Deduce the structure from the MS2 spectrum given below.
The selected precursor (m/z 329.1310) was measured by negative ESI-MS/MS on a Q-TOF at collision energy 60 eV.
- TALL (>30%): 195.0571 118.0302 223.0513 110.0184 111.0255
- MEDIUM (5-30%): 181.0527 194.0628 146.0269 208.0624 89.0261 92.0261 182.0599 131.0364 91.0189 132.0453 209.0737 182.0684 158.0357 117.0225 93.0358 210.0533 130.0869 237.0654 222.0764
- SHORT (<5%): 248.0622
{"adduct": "[M-H]-", "formula": "C18H19FN2O3", "smiles": "O=C(c1c(O)cccc1F)N(Cc1ccncc1)CC1CCCO1"}
